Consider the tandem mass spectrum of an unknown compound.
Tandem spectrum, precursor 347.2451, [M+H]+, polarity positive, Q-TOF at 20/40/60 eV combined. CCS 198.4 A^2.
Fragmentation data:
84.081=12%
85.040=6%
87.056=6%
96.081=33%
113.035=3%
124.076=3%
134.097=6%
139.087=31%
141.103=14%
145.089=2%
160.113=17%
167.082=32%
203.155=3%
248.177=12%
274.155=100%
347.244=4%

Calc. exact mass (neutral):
346.2369
The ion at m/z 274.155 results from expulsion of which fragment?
C4H11N
Which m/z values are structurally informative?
84.081 = tetrahydropyridinium (piperidine type)
Which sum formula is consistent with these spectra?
C19H30N4O2
What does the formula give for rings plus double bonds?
7
Groups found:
amide, imide, tertiary amine, aniline nitrogen, urea, benzene ring, piperidine
Any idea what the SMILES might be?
Cc1ccc(NC2CCN(CC(=O)NC(=O)NC(C)(C)C)CC2)cc1
Library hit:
3-tert-butyl-1-(2-{4-[(4-methylphenyl)amino]piperidin-1-yl}acetyl)urea
